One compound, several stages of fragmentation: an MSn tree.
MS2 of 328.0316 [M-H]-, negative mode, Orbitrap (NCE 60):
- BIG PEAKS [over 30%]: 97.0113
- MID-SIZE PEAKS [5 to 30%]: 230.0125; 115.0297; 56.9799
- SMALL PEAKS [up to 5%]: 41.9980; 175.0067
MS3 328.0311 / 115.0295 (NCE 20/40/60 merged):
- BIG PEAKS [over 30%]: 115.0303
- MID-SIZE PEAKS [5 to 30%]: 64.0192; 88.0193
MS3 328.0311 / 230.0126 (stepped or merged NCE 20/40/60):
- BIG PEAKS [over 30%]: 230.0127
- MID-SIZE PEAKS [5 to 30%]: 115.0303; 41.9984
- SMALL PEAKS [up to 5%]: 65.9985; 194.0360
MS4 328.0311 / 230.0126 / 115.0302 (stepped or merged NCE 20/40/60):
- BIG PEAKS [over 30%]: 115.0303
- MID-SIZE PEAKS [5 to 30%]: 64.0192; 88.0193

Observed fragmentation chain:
C16H11ClN3OS-, minus C5H6S gives C11H5ClN3O-
Question: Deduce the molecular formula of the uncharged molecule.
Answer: C16H12ClN3OS
Question: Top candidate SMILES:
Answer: Cc1ccc(C(=O)Nc2cnc(-c3cccc(Cl)c3)nc2)s1
